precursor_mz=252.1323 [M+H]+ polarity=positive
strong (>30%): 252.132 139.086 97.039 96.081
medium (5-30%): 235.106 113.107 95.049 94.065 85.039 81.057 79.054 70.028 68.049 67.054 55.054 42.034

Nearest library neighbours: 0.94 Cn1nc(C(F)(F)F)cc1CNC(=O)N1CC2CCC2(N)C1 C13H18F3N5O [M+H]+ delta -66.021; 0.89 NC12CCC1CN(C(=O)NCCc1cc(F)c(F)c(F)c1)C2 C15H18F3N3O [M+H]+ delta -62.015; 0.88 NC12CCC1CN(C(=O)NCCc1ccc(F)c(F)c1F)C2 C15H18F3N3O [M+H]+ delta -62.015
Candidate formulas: C12H20ClF2N (-0.8 ppm), C10H16F3N3O (+1.9 ppm), C8H13N9O (+2.9 ppm); 5 CHNOPSFCl formulas within 5 ppm
Determine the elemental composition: C10H16F3N3O
Top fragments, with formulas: 139.086 C7H11N2O+, 113.107 C6H13N2+, 97.039 C4H5N2O+, 96.081 C6H10N+, 94.065 C6H8N+, 79.054 C6H7+, 68.049 C4H6N+, 55.054 C4H7+
Can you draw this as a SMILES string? N(CCC(F)(F)F)C(=O)N1CC2CCC2(N)C1
Instrument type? Orbitrap ID-X
Collision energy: merged NCE 20/30/60
